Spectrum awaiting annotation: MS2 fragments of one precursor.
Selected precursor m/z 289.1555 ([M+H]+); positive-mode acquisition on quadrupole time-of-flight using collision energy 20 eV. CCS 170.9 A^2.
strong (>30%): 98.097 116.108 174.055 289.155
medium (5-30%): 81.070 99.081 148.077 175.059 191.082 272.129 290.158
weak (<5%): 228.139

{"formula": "C16H20N2O3", "smiles": "COc1ccc2[nH]c(C(=O)NC3CCOC3(C)C)cc2c1"}
